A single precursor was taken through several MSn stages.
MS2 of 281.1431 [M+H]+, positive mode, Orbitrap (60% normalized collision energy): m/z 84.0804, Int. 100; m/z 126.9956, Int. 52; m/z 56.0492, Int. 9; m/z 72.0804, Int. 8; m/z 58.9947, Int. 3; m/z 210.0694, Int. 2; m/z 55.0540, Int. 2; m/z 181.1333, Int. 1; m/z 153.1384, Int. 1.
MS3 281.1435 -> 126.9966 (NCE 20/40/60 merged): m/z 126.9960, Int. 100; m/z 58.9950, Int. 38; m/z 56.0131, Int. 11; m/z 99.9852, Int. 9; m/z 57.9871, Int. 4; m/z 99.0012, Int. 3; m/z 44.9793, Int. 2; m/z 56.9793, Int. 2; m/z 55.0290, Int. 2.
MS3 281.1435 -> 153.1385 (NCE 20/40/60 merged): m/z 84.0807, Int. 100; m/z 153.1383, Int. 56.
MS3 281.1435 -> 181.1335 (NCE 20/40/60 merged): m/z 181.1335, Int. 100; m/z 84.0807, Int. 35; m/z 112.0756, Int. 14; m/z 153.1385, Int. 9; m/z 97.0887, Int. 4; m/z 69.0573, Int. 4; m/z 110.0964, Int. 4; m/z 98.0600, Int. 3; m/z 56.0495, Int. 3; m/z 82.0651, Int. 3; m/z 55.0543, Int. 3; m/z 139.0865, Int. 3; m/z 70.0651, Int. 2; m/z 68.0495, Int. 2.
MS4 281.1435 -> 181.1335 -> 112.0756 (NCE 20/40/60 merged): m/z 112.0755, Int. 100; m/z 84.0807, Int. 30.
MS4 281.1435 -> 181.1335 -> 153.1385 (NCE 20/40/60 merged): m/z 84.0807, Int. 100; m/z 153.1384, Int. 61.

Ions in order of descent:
C13H21N4OS+ -(C9H18N2)-> C4H3N2OS+
C13H21N4OS+ -(C4H4N2OS)-> C9H17N2+
C13H21N4OS+ -(C3H4N2S)-> C10H17N2O+ -(C4H7N)-> C6H10NO+
C13H21N4OS+ -(C3H4N2S)-> C10H17N2O+ -(CO)-> C9H17N2+
Which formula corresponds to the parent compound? C13H20N4OS. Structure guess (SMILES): O=C(Nc1nccs1)N1CCCC1CN1CCCC1.
